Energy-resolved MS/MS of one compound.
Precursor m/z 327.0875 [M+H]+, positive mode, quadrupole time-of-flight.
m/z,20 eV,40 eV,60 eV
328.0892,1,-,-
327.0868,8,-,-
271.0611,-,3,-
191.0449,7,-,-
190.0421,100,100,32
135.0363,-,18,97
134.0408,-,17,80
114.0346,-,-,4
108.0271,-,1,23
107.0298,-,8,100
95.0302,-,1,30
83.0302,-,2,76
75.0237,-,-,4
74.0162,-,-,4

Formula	C14H10F4N4O
Smiles	C#CCN(CC(F)(F)F)C(=O)c1cnn(-c2ccc(F)cc2)n1
